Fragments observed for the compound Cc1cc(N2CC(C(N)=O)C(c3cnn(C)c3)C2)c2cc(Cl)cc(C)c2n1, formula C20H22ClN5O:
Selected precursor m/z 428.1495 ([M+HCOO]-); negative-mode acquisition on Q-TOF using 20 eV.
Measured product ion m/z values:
164.083 73 = C8H10N3O-; 205.054 12 = C11H10ClN2-; 339.138 6 = C19H20ClN4-; 382.143 100 = C20H21ClN5O-; 428.150 4
